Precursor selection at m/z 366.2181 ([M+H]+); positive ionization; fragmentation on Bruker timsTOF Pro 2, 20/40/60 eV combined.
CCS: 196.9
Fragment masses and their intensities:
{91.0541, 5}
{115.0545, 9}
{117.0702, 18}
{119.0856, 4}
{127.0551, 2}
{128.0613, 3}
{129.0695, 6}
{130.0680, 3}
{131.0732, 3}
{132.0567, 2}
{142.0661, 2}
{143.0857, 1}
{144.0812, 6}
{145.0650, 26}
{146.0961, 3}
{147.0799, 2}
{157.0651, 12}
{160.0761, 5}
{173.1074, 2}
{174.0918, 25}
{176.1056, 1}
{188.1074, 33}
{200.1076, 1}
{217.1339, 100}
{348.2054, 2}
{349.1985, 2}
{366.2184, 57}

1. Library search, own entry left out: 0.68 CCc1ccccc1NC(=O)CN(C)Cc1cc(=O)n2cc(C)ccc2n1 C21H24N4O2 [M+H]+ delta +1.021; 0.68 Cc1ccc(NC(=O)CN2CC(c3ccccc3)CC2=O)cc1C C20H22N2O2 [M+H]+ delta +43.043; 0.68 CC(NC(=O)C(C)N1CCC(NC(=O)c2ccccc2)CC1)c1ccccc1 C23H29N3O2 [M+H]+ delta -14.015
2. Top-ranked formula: C22H27N3O2
3. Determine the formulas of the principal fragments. 217.1339 C13H17N2O+, 188.1074 C12H14NO+, 145.0650 C10H9O+
4. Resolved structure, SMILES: COc1ccccc1C1CNCCN1C(=O)c1ccc2c(c1)CCNCC2
5. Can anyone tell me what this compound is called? 7-[2-(2-methoxyphenyl)piperazine-1-carbonyl]-2,3,4,5-tetrahydro-1H-3-benzazepine
